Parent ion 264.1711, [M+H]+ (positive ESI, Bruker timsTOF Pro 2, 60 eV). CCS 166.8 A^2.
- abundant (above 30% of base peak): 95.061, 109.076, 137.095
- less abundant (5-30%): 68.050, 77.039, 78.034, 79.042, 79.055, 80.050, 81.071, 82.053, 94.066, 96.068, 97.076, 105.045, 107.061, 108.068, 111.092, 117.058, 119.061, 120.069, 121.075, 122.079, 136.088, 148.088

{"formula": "C14H21N3O2", "smiles": "O=C(NCc1cc(C)nc(C)n1)C(C)(O)C1CCC1"}
